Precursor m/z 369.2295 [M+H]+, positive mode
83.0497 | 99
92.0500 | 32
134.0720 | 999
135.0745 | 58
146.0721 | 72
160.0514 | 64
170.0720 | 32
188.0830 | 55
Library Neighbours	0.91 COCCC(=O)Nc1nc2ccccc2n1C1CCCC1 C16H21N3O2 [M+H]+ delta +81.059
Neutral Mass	368.2212
Formula	C21H28N4O2
Smiles	CC1CC1C(=O)NCCC(=O)Nc1nc2ccccc2n1C1CCCCC1
Instrument	Bruker timsTOF Pro 2
Collision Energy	60 eV
Ccs	190.9
